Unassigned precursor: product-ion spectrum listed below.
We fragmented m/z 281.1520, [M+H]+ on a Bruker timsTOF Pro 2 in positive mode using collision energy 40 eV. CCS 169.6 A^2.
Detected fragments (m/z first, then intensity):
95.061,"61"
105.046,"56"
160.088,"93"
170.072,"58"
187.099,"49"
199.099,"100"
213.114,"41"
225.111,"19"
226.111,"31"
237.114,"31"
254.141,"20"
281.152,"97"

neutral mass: 280.1436
precursor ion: C15H17N6+
fragments: 187.099 C10H11N4+; 170.072 C10H8N3+; 95.061 C5H7N2+
formula: C15H16N6
rdbe: 11
groups: aniline nitrogen; pyridine; pyrazole; pyrimidine
smiles: n1(C)ncc(Nc2cc(C)nc(-c3ccccn3)n2)c1C
